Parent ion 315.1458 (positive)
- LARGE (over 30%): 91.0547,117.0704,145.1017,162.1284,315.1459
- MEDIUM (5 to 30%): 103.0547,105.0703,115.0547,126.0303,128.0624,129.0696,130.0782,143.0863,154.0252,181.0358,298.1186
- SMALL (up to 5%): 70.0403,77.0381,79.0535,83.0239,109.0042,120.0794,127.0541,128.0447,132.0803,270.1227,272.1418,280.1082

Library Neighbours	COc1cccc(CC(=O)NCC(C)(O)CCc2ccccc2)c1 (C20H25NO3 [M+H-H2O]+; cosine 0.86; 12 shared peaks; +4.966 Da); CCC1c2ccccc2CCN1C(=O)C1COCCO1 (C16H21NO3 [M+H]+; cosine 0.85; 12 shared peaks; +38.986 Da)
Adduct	[M+H]+
Formula	C16H18N4O3
Diagnostic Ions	91.0547 = benzyl/tropylium
Rdbe	10
Smiles	CCC1c2ccccc2CCN1C(=O)c1[nH]c(=O)[nH]c(=O)c1N
Name	5-amino-6-(1-ethyl-1,2,3,4-tetrahydroisoquinoline-2-carbonyl)-1,2,3,4-tetrahydropyrimidine-2,4-dione
Instrument	Bruker timsTOF Pro 2
Collision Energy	20/40/60 eV combined
Ccs	171.7
